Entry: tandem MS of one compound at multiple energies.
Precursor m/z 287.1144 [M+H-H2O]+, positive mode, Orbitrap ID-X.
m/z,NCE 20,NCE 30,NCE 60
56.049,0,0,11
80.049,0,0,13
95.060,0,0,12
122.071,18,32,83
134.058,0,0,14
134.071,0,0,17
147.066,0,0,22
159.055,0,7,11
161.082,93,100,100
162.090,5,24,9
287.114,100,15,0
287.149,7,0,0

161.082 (C8H9N4+) becomes the base peak at high energy, while 287.114 (C14H15N4O3+) holds that role at low energy.
Question: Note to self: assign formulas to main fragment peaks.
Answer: 162.090 C8H10N4+; 161.082 C8H9N4+; 147.066 C7H7N4+; 122.071 C6H8N3+; 56.049 C3H6N+
Question: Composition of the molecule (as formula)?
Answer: C14H16N4O4
Question: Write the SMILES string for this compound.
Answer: Cc1cc(=O)c(OCC(=O)NCCNc2ncccn2)co1
